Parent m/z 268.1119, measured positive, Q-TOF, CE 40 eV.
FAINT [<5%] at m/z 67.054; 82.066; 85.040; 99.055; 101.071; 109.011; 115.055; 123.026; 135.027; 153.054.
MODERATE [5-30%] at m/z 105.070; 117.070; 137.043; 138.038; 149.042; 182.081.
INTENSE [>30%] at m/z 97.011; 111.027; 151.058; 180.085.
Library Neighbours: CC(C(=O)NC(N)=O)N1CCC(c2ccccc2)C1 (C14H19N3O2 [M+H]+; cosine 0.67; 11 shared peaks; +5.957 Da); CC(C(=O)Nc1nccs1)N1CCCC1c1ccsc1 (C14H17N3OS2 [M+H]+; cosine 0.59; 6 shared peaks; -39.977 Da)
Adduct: [M+H]+
Candidate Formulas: C12H14F5N (-0.1 ppm), C12H17N3O2S (+1.8 ppm), C9H18FN3O3S (-2.5 ppm), C9H15F2N3O4 (+5.8 ppm), C9H16ClF2N5 (-6.0 ppm); 19 CHNOPSFCl formulas within 10 ppm
Formula: C12H17N3O2S
Precursor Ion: C12H18N3O2S+
Fragments: 180.085 C10H14NS+; 151.058 C9H11S+; 149.042 C9H9S+; 138.038 C7H8NS+; 137.043 C8H9S+; 123.026 C7H7S+; 111.027 C6H7S+; 97.011 C5H5S+
Smiles: CC1CC(c2ccsc2)CN1CC(=O)NC(N)=O
